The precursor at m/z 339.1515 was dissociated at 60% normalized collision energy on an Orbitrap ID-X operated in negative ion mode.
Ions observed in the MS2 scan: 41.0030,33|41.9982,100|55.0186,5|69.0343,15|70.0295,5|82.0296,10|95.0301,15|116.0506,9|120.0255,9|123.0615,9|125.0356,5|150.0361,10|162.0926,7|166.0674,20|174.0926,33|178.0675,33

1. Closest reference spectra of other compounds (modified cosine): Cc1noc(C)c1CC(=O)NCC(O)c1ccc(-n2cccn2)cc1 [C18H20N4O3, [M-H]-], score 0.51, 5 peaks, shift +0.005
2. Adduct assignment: [M-H]-
3. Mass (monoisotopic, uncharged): 340.1587
4. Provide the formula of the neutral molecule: C20H21FN2O2
5. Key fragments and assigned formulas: 178.0675 C10H9FNO-, 174.0926 C11H12NO-, 166.0674 C9H9FNO-, 41.9982 CNO-, 41.0030 C2HO-
6. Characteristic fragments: 41.9982 = cyanate
7. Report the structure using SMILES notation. c1cc(C)ccc1CN1CC(C(=O)CNc2ccc(F)cc2)CC1=O
